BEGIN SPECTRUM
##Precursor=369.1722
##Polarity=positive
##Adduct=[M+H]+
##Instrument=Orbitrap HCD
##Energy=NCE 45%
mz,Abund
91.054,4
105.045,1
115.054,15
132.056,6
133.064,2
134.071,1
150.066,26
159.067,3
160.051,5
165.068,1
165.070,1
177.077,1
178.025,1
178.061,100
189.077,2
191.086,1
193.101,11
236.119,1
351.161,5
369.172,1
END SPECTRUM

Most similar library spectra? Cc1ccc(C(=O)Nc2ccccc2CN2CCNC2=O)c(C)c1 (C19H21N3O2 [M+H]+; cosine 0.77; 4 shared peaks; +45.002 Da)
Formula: C23H20N4O
Detected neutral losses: H2O (water) to 351.161
What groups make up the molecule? amide; benzene ring; pyridine; imidazole
Q: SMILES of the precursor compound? Cc1nc2nccc(C(=O)N3CCc4ccccc4C3c3ccccc3)c2[nH]1
